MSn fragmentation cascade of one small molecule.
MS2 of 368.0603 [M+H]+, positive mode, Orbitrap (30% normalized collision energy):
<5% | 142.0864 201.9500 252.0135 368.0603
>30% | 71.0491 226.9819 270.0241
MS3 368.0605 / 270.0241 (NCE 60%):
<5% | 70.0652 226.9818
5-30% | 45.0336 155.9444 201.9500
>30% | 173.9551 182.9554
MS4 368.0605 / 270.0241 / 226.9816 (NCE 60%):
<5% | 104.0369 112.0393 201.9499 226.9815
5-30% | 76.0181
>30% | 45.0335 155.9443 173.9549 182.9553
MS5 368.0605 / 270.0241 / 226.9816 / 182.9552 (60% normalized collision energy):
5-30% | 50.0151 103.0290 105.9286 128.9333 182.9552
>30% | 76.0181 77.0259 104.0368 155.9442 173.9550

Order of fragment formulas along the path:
C15H19BrN3O3+, minus C5H6O2 gives C10H13BrN3O+, minus C2H5N gives C8H8BrN2O+, minus C2H4O gives C6H4BrN2+
Give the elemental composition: C15H18BrN3O3
Resolved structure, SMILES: C1COC(C(=O)N2CCN(C(=O)c3ccc(Br)cn3)CC2)C1
Chemical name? 1-(5-bromopyridine-2-carbonyl)-4-(oxolane-2-carbonyl)piperazine
